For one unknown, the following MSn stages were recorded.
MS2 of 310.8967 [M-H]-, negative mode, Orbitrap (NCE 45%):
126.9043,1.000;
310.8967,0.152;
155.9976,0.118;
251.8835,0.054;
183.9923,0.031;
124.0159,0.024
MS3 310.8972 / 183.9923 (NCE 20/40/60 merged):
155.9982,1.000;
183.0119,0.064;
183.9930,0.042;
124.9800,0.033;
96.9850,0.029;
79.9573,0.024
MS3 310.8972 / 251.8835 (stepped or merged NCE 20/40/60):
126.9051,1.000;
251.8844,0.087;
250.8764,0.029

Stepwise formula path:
C8H5ClIO3-, minus I gives C8H5ClO3-
C8H5ClIO3-, minus C2H3O2 gives C6H2ClIO-
Q: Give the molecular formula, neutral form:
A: C8H6ClIO3
Q: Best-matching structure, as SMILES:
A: COC(=O)c1cc(Cl)c(O)c(I)c1
